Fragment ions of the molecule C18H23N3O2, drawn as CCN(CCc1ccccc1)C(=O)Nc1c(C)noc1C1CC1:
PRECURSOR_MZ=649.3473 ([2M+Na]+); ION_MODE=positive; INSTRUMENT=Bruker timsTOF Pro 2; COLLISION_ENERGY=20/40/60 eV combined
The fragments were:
small peaks (below 5%)	268.131
mid-size peaks (5-30%)	295.141
big peaks (above 30% of base peak)	336.169 [C18H23N3NaO2+]
CCS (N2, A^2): 240.8
